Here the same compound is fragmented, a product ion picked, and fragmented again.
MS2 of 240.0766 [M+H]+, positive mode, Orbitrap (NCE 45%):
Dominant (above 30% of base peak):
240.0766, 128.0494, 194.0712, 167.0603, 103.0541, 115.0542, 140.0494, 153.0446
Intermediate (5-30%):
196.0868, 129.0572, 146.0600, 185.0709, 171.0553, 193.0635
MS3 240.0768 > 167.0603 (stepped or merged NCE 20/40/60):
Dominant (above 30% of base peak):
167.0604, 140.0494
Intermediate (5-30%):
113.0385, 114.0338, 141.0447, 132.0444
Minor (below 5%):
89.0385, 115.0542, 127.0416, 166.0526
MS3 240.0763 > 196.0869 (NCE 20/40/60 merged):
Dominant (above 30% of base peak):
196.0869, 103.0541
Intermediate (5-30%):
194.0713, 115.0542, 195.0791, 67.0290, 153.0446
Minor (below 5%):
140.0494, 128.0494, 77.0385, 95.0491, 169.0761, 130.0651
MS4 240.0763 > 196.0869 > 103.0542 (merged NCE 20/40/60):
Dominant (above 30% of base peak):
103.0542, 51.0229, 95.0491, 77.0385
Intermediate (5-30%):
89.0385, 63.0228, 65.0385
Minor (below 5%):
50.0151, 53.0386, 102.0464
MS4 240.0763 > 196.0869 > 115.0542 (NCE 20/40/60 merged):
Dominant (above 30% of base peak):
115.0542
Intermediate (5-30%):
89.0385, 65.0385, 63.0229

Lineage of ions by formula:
C13H10N3O2+ -(CO2)-> C12H10N3+
Formula:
C13H9N3O2
Best-matching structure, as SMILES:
O=C(O)c1cc2nccc(-c3ccccc3)n2n1
